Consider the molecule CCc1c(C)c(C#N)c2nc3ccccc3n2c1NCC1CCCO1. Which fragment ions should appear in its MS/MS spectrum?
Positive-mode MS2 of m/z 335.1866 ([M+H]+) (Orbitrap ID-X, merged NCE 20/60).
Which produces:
big peaks | 335.1863 [C20H23N4O+]
mid-size peaks | 43.0177 [C2H3O+]	67.0539 [C5H7+]	235.0985 [C14H11N4+]	249.1140 [C15H13N4+]
small peaks | 55.0540 [C4H7+]	57.0697 [C4H9+]	85.0644 [C5H9O+]	224.1187 [C14H14N3+]	251.1297 [C15H15N4+]
